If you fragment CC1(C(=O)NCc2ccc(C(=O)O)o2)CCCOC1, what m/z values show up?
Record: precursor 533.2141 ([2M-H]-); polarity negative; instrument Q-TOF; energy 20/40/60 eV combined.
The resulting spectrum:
strong | 222.1137 [C12H16NO3-] / 266.1036 [C13H16NO5-]
medium | 96.0453 [C5H6NO-] / 142.0875 [C7H12NO2-] / 166.0874 [C9H12NO2-]
